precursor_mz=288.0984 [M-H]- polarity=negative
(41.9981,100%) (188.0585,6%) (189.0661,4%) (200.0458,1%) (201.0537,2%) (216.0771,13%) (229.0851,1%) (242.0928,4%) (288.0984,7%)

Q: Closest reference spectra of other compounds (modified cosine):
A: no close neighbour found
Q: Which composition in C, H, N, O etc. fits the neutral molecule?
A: C14H15N3O4
Q: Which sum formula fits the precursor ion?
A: C14H14N3O4-
Q: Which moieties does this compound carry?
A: carboxylic acid, methoxy, benzene ring, pyrrolidine
Q: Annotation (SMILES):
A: COc1cccc(-c2noc(N3CCCC3C(=O)O)n2)c1
Q: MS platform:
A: Orbitrap ID-X
Q: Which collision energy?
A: 30% (normalized)
